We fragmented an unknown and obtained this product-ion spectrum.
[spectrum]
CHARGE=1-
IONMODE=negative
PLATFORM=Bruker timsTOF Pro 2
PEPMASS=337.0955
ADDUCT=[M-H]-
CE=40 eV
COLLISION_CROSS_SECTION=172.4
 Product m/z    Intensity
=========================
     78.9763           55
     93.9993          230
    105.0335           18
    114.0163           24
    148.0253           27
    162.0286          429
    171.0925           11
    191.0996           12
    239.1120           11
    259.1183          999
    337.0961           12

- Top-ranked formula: C12H17F3N4O2S
- Functional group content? aniline nitrogen, sulfonamide, trifluoromethyl
- SMILES: C1CCC(NS(C)(=O)=O)C1CNc1ccc(C(F)(F)F)nn1
